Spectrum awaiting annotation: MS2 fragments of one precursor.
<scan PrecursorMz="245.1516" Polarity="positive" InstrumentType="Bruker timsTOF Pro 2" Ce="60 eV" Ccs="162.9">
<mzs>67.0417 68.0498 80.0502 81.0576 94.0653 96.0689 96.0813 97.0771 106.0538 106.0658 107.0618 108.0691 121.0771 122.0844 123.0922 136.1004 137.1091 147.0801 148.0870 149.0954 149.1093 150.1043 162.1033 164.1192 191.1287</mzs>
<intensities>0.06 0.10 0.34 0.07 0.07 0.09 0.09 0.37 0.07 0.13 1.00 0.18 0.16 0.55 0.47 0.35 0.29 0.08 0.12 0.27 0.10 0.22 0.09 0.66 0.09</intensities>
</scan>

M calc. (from [M+H]+): 245.1516 - 1.0073 = 244.1443 Da
Considering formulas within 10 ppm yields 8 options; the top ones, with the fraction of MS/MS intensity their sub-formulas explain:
C9H17FN6O -1.9 ppm, 95%
C12H16N6 +2.8 ppm, 100%
C11H21ClN4 -4.7 ppm, 52%
C6H18F2N6O2 -6.6 ppm, 71%
C11H20N2O4 +8.3 ppm, 67%
Chosen: C12H16N6. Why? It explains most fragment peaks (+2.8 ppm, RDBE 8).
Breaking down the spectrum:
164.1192 C9H14N3+, loss of C3H3N3
150.1043 C8H12N3+, loss of C4H5N3
149.0954 C8H11N3+, loss of C4H6N3
123.0922 C7H11N2+, loss of C5H6N4
122.0844 C7H10N2+, loss of C5H7N4
121.0771 C7H9N2+, loss of C5H8N4
108.0691 C6H8N2+, loss of C6H9N4
107.0618 C6H7N2+, loss of C6H10N4
106.0658 C7H8N+, loss of C5H9N5
Note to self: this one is n1c(CC)cc(N2CCn3cnnc3C2)nc1C, C12H16N6.
